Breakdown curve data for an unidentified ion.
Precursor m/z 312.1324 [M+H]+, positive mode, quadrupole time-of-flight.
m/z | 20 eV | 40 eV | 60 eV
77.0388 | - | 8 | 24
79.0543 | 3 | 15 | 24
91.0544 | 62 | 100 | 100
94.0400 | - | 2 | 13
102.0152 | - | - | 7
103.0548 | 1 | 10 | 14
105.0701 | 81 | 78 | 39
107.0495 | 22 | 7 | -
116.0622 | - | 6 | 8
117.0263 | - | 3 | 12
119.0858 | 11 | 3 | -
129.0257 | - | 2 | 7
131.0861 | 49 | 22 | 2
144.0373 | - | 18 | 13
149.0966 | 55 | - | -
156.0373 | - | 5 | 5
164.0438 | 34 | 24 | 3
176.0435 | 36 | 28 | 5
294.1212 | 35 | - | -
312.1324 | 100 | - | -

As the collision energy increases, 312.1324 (C15H17F3N3O+) gives way to 91.0544 (C7H7+) as the dominant ion.
1. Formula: C15H16F3N3O
2. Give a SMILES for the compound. CC(c1ccccc1)C(CO)Nc1nccc(C(F)(F)F)n1
